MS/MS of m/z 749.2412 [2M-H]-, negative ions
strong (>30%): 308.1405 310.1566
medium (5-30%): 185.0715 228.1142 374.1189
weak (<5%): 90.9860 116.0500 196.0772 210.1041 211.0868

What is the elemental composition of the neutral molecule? C18H21N3O4S
Top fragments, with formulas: 310.1566 C18H20N3O2-, 308.1405 C18H18N3O2-, 228.1142 C13H14N3O-
Top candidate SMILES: O=C(c1cc2ccccc2[nH]1)N1CCN(C(=O)C2CCS(=O)(=O)C2)CC1
Which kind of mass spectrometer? Bruker timsTOF Pro 2
Energy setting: 60 eV
Collision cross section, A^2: 267.4
